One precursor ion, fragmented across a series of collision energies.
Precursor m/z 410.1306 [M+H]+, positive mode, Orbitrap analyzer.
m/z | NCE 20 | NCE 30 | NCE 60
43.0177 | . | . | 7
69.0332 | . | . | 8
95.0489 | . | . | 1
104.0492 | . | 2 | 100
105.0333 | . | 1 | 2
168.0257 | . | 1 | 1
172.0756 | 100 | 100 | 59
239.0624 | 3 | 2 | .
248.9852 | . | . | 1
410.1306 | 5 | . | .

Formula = C22H17F2N3O3
Smiles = Cc1oc(-c2ccccc2)nc1Cn1c(=O)n(C2CC2)c(=O)c2cc(F)c(F)cc21
